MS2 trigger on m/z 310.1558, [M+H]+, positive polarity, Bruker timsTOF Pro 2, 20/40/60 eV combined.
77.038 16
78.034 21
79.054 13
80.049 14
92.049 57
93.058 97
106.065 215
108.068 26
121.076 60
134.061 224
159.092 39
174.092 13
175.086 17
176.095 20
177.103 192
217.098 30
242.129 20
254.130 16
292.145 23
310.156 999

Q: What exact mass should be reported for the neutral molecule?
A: 309.1477
Q: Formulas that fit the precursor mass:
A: C11H19N9S (+0.4 ppm), C18H19N3O2 (+2.6 ppm), C10H20F5N3O2 (+3.1 ppm), C8H17F2N9O2 (+3.9 ppm), C10H24ClN7S (-5.6 ppm); 26 CHNOPSFCl formulas within 10 ppm
Q: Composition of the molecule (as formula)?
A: C18H19N3O2
Q: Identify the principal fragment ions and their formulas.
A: 177.103 C10H13N2O+; 134.061 C8H8NO+; 121.076 C7H9N2+; 106.065 C7H8N+; 93.058 C6H7N+
Q: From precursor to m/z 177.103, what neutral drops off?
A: C8H7NO
Q: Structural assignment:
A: O=C1CCCN1c1ccc(NC(=O)CCc2cccnc2)cc1
